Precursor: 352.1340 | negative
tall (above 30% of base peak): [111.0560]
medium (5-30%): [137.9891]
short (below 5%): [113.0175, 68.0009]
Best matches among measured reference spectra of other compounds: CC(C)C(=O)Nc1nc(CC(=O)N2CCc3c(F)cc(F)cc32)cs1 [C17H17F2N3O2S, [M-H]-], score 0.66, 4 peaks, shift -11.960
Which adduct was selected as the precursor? [M-H]-
Based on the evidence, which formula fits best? C16H23N3O4S
Structure, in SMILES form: CC(C)C(=O)Nc1nc(CC(=O)N2CCOCC23CCOC3)cs1
Which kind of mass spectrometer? Bruker timsTOF Pro 2
Energy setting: 60 eV
Collision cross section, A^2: 196.8
